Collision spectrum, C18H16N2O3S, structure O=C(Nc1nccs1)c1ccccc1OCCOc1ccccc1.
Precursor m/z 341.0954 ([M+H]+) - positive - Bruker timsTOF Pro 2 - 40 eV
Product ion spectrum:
strong (>30%): 119.0495 95.0494 91.0544
medium (5-30%): 147.0448 121.0652 121.0287 107.0492 93.0701 77.0387
weak (<5%): 123.0442 103.0546 79.0537
CCS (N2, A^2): 170.8
